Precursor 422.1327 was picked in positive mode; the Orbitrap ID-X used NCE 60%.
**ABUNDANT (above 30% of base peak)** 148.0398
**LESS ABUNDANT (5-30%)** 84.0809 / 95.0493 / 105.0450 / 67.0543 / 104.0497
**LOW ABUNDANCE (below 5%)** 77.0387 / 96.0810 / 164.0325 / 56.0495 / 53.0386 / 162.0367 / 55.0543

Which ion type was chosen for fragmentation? [M+H]+. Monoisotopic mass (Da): 421.1249. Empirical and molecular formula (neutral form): C20H18F3N3O4. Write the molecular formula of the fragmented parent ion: C20H19F3N3O4+. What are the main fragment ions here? 148.0398 C8H6NO2+; 104.0497 C7H6N+; 95.0493 C6H7O+; 84.0809 C5H10N+; 67.0543 C5H7+. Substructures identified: amide; benzene ring; pyridine; pyrrolidine; trifluoromethyl. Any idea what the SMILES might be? O=C(Cn1c(=O)oc2ccccc21)N1CCC(COc2cccc(C(F)(F)F)n2)C1.
